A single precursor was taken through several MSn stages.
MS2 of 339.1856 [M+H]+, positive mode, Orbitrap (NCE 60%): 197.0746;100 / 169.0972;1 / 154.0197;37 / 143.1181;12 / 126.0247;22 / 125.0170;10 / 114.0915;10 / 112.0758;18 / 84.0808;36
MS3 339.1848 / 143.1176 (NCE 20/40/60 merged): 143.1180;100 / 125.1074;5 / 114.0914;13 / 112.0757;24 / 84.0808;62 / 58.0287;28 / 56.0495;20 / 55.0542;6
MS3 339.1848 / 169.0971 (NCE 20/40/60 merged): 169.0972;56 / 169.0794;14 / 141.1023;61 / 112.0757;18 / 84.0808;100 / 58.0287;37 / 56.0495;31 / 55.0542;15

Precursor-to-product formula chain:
C16H27N4O2S+, minus C9H12N2OS gives C7H15N2O+
C16H27N4O2S+, minus C8H14N2S gives C8H13N2O2+
Top-ranked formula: C16H26N4O2S. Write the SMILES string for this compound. CNC(=O)C1CCCN(C(=O)Nc2sc(C)nc2CC(C)C)C1.
